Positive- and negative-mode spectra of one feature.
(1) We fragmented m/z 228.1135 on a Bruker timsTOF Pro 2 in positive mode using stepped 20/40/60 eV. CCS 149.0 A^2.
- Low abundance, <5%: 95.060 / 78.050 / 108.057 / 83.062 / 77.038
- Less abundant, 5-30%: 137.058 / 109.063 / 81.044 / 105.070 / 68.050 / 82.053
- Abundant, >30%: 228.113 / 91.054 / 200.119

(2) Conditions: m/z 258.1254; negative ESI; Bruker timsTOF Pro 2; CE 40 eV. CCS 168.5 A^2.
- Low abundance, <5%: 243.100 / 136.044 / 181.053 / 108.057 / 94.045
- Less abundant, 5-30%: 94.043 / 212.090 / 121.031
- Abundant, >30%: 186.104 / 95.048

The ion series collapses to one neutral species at 259.1324 from 228.1135 as [M+H-CH3OH]+; 259.1327 from 258.1254 as [M-H]-.
formula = C14H17N3O2
fragments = from the [M-H]- precursor, 243.100 C13H13N3O2-, 186.104 C11H12N3-, 108.057 C5H6N3-, 94.043 C4H4N3-
smiles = N(C(=O)COC)c1cc(CCc2ccccc2)n[nH]1
